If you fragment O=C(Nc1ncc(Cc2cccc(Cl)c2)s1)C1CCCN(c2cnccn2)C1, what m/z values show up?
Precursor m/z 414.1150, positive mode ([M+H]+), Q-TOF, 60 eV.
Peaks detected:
STRONG	162.103 [C9H12N3+] 134.072 [C7H8N3+] 108.056 [C5H6N3+]
MEDIUM	125.016 [C7H6Cl+] 225.026 [C10H10ClN2S+] 122.072 [C6H8N3+] 79.029 [C4H3N2+] 107.061 [C6H7N2+]
CCS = 197.5
